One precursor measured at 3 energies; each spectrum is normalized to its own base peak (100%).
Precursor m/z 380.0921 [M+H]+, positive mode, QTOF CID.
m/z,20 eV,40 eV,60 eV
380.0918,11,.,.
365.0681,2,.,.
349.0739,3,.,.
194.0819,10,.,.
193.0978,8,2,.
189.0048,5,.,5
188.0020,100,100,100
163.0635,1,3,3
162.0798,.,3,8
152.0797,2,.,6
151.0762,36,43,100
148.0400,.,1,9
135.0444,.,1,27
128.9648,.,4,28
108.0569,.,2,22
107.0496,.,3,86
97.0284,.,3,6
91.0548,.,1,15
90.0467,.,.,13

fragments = 151.0762 C9H11O2+, 135.0444 C8H7O2+, 128.9648 C4HO3S+, 107.0496 C7H7O+, 91.0548 C7H7+, 90.0467 C7H6+
formula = C16H17N3O6S
smiles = COc1ccc(Cc2noc(-c3cc(S(N)(=O)=O)oc3C)n2)cc1OC
